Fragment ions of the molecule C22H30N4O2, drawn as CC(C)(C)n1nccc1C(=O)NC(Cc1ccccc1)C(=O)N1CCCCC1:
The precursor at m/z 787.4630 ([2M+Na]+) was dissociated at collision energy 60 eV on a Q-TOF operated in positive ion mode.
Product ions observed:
strong (>30%): 349.1642 [C18H22N4NaO2+] 405.2267 [C22H30N4NaO2+]
medium (5-30%): 236.0801 [C12H11N3NaO+] 264.0759 [C15H10N3O2+]
weak (<5%): 255.1474 [C14H20N2NaO+] 292.1446
